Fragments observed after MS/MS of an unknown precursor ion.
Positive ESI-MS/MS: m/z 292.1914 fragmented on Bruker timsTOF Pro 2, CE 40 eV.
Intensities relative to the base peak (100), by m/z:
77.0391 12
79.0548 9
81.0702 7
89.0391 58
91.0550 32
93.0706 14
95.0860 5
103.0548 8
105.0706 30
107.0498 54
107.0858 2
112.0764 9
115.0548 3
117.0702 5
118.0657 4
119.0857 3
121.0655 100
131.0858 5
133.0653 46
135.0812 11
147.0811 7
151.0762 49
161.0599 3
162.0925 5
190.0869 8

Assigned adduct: [M+H]+. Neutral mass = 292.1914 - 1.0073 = 291.1841 Da.
There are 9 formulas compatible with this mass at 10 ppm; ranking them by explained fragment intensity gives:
C17H25NO3 +2.3 ppm, 100%
C15H22FN5 -6.2 ppm, 40%
C10H25N7OS 0.0 ppm, 21%
C12H26ClN5O +5.3 ppm, 16%
With C17H25NO3, the peak at m/z 121.0655 becomes C8H9O+; with C15H22FN5 it stays unassigned.
Record: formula C17H25NO3; mass accuracy +2.3 ppm; RDBE 6; chosen by fragment support.
Annotated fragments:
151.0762 C9H11O2+, loss of C8H15NO
133.0653 C9H9O+, loss of C8H17NO2
121.0655 C8H9O+, loss of C9H17NO2
107.0498 C7H7O+, loss of C10H19NO2
105.0706 C8H9+, loss of C9H17NO3
93.0706 C7H9+, loss of C10H17NO3
91.0550 C7H7+, loss of C10H19NO3; benzyl/tropylium
89.0391 C7H5+, loss of C10H21NO3
77.0391 C6H5+, loss of C11H21NO3; phenyl
Answer: C17H25NO3, CC(Oc1cccc(CO)c1)C(=O)N1CC(C)(C)C1(C)C
